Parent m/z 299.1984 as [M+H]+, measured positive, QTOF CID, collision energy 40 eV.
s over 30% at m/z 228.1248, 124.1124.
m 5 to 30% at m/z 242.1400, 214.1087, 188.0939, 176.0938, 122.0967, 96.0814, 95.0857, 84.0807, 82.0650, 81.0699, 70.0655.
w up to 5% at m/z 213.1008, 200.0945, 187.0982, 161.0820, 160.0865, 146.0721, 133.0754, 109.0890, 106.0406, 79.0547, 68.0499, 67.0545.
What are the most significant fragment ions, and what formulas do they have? 242.1400 C13H16N5+, 228.1248 C12H14N5+, 214.1087 C11H12N5+, 124.1124 C8H14N+, 96.0814 C6H10N+
Which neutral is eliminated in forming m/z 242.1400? C3H7N
Identify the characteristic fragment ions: 84.0807 = tetrahydropyridinium (piperidine type)
Elemental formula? C16H22N6
Rings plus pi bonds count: 9
Suggested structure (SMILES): c1cn(-c2ccc(NC3CCN(C4CC4)CC3)nn2)nc1C
Which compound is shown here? N-(1-cyclopropylpiperidin-4-yl)-6-(3-methyl-1H-pyrazol-1-yl)pyridazin-3-amine
